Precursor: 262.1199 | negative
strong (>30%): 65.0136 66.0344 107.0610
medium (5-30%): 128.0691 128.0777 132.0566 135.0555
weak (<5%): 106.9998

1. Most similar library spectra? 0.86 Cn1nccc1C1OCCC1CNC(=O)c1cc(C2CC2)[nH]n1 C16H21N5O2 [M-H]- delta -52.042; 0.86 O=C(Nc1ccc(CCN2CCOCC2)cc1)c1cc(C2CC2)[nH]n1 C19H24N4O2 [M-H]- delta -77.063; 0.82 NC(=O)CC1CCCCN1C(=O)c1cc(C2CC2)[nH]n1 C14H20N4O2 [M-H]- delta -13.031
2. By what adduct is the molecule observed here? [M-H]-
3. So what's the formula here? C13H17N3O3
4. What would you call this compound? 1-(5-cyclopropyl-1H-pyrazole-3-carbonyl)-3-methylpyrrolidine-3-carboxylic acid
5. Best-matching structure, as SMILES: CC1(C(=O)O)CCN(C(=O)c2cc(C3CC3)[nH]n2)C1
6. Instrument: Bruker timsTOF Pro 2
7. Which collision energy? 60 eV
8. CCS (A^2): 165.5
